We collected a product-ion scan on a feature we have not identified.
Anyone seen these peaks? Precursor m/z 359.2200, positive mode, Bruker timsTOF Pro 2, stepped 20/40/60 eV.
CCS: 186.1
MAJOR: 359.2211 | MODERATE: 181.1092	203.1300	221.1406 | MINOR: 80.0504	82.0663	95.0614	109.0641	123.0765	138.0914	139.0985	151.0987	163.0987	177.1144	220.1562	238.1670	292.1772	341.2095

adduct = [M+H]+
neutral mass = 358.2117
formula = C18H26N6O2
rdbe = 9
groups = amide; alcohol; aniline nitrogen; pyrrolidine; pyrimidine
smiles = CN(C)c1cc(N2CC(O)CC2CNC(=O)CCn2cccc2)ncn1
